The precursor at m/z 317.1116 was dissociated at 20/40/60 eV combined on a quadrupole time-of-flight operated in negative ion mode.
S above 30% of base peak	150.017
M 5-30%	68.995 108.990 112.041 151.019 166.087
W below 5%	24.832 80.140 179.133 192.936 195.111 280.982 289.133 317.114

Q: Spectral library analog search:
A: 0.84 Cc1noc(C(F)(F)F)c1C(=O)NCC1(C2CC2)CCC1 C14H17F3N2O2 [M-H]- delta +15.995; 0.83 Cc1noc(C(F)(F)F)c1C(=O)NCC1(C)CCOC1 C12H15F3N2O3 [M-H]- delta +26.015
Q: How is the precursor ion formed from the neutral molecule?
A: [M-H]-
Q: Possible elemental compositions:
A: C14H17F3N2O3 (-0.8 ppm), C12H22N4O2S2 (+1.4 ppm), C9H23FN4O3S2 (-2.2 ppm), C13H22ClF3O3 (-6.5 ppm), C22H16F2 (-9.8 ppm); 57 CHNOPSFCl formulas within 10 ppm
Q: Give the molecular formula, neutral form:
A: C14H17F3N2O3
Q: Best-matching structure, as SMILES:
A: Cc1noc(C(F)(F)F)c1C(=O)NCC1(C2(O)CCC2)CC1
Q: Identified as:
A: N-{[1-(1-hydroxycyclobutyl)cyclopropyl]methyl}-3-methyl-5-(trifluoromethyl)-1,2-oxazole-4-carboxamide
